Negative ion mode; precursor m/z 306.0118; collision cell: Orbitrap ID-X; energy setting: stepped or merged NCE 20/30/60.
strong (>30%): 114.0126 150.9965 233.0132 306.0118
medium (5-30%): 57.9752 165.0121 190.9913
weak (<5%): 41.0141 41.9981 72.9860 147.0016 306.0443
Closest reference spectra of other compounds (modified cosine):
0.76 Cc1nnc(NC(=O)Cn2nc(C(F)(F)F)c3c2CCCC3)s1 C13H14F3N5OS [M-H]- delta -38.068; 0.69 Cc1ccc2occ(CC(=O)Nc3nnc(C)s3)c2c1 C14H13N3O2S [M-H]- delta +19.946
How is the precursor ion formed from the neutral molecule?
[M-H]-
What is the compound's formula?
C11H9N5O2S2
Annotated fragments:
190.9913 C8H3N2O2S-, 150.9965 C6H3N2OS-, 114.0126 C3H4N3S-
Tentative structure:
Cc1nnc(NC(=O)Cn2cnc3sccc3c2=O)s1
